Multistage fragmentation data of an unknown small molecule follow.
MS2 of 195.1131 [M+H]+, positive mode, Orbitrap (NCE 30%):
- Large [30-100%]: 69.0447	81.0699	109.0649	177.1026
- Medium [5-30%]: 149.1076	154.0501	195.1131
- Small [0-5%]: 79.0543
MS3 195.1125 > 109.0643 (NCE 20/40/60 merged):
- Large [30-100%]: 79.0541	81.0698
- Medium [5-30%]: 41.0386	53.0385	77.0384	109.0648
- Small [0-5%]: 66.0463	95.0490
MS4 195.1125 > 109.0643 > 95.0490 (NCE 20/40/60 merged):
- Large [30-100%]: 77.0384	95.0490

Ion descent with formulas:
C10H15N2O2+ -(C3H6N2O)-> C7H9O+ -(CH2)-> C6H7O+
Q: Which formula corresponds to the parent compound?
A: C10H14N2O2
Q: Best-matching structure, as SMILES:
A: O=C(O)C1CCCCC1n1cccn1
Q: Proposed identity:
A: 2-(1H-pyrazol-1-yl)cyclohexane-1-carboxylic acid
